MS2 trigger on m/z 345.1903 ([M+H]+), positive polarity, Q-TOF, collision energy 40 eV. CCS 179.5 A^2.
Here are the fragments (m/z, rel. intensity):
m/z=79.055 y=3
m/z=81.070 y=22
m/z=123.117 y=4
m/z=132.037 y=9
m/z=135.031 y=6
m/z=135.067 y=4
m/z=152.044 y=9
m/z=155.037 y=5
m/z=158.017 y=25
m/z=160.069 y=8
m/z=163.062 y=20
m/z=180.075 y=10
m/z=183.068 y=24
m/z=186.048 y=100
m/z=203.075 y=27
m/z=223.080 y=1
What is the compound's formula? C16H23F3N4O. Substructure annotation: urea; pyrazole; trifluoromethyl. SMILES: C(C)n1ncc(NC(=O)NC2CCC3CCCC3C2)c1C(F)(F)F. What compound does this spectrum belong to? 3-[1-ethyl-5-(trifluoromethyl)-1H-pyrazol-4-yl]-1-(octahydro-1H-inden-5-yl)urea.
